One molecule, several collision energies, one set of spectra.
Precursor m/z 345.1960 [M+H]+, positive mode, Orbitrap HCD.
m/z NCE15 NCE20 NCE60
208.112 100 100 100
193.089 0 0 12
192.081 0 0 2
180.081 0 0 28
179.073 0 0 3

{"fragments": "208.112 C15H14N+, 193.089 C14H11N+, 180.081 C13H10N+", "formula": "C23H24N2O", "smiles": "CCn1c2ccccc2c2cc(CNCc3ccccc3OC)ccc21", "name": "HLCL-61"}
